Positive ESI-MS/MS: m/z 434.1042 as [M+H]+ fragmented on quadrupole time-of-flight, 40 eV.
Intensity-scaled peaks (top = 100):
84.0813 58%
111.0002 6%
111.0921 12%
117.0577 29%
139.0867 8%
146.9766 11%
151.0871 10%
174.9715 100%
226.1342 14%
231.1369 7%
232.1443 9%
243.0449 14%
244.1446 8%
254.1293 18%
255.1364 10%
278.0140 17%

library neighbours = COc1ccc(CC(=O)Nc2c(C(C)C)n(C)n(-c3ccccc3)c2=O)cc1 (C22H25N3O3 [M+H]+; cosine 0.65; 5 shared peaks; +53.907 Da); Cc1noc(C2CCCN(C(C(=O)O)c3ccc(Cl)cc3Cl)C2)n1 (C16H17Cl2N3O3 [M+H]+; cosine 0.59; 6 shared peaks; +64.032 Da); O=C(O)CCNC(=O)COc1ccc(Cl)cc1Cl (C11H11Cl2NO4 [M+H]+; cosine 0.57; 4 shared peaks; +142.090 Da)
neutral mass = 433.0960
formula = C21H21Cl2N3O3
fragments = 254.1293 C15H16N3O+, 244.1446 C14H18N3O+, 232.1443 C13H18N3O+, 226.1342 C14H16N3+, 174.9715 C7H5Cl2O+, 146.9766 C6H5Cl2+, 139.0867 C7H11N2O+, 111.0921 C6H11N2+
rdbe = 12
smiles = c1cccc(-n2c(=O)c(NC(=O)COc3cc(Cl)ccc3Cl)c(C(C)C)n2C)c1
name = 2-(2,5-dichlorophenoxy)-N-[1-methyl-3-oxo-2-phenyl-5-(propan-2-yl)-2,3-dihydro-1H-pyrazol-4-yl]acetamide
